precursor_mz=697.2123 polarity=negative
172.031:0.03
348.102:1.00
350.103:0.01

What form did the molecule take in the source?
[2M-H]-
Molecular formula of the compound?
C16H19N3O4S
Which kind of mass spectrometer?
Bruker timsTOF Pro 2
CE:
40 eV
CCS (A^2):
245.9
